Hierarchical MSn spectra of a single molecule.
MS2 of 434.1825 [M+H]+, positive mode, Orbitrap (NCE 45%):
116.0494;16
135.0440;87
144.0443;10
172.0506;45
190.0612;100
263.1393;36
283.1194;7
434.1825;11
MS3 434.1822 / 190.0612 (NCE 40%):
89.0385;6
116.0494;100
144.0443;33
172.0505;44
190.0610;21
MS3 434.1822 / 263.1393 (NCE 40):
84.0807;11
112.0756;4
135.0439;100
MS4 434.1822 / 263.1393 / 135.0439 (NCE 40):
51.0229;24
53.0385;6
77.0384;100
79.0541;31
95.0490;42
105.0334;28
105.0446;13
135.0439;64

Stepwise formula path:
C23H24N5O4+, minus C9H5N3O gives C14H19N2O3+, minus C6H12N2O gives C8H7O2+
FORMULA	C23H23N5O4
SMILES	O=C(NCc1ccc2c(c1)OCO2)C1CCCN(C(=O)c2cc(-c3ccncc3)n[nH]2)C1
NAME	N-[(2H-1,3-BENZODIOXOL-5-YL)METHYL]-1-[5-(PYRIDIN-4-YL)-1H-PYRAZOLE-3-CARBONYL]PIPERIDINE-3-CARBOXAMIDE
